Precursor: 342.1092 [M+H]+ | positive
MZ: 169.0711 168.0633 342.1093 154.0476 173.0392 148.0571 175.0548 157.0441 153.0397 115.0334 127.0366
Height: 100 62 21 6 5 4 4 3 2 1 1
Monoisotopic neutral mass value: 341.1010
State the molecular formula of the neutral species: C15H17F2N3O2S
Formula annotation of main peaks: 168.0633 C9H8F2N+; 154.0476 C8H6F2N+
Resolved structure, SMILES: CCn1cc(S(=O)(=O)N2CCCc3cc(F)cc(F)c32)nc1C
MS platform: Bruker timsTOF Pro 2
CE: 20/40/60 eV combined
